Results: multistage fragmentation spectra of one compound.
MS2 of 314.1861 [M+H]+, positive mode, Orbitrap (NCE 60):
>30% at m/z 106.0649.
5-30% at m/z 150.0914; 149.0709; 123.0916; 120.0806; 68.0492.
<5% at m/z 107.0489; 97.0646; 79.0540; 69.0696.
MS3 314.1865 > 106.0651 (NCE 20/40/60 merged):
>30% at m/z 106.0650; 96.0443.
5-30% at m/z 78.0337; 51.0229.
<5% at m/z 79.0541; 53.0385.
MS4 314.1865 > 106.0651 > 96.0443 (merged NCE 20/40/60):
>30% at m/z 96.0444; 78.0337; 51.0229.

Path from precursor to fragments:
C18H24N3O2+ -(C11H16N2O2)-> C7H8N+
Best-fit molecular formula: C18H23N3O2. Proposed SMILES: O=C(CC1(n2cccc2)CCOCC1)NCCc1ccccn1. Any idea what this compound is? EiM08-39196.
